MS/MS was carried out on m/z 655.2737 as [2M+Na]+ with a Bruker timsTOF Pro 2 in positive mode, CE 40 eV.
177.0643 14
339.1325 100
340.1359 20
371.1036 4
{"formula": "C17H20N2O4", "smiles": "n1coc(C(C)C)c1C(=O)NC(CC(=O)O)c1ccc(C)cc1", "name": "3-(4-methylphenyl)-3-{[5-(propan-2-yl)-1,3-oxazol-4-yl]formamido}propanoic acid"}
